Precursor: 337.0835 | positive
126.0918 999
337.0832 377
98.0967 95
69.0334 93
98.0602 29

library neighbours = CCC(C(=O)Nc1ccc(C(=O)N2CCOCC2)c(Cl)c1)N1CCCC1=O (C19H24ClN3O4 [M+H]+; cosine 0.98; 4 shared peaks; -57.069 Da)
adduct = [M+H]+
formula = C13H15F3N2O3S
fragments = 126.0918 C7H12NO+, 98.0967 C6H12N+, 69.0334 C4H5O+
smiles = CC(CN1CCCC1=O)NS(=O)(=O)c1cc(F)c(F)cc1F
instrument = Bruker timsTOF Pro 2
collision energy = stepped 20/40/60 eV
ccs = 166.8
